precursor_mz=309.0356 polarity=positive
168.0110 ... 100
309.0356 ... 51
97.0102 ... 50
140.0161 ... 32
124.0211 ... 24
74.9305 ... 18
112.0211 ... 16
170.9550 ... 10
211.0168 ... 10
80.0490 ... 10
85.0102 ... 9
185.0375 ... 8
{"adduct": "[M+H]+", "neutral_mass": "308.0289", "formula": "C13H12N2O3S2", "fragments": "168.0110 C7H6NO2S+, 140.0161 C6H6NOS+, 97.0102 C5H5S+", "groups": "carboxylic acid; amide; thiophene", "smiles": "CC(=NNC(=O)Cc1cccs1)c1ccc(C(=O)O)s1", "instrument": "Orbitrap ID-X", "collision_energy": "stepped or merged NCE 20/30/60"}
